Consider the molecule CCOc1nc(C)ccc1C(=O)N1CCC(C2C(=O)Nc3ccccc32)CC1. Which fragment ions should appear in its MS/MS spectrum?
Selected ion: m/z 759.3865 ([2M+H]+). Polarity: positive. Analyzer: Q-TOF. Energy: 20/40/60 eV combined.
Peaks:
136.0399	13
164.0713	50
199.1239	7
217.1345	11
352.1660	6
380.1977	100
CCS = 278.3
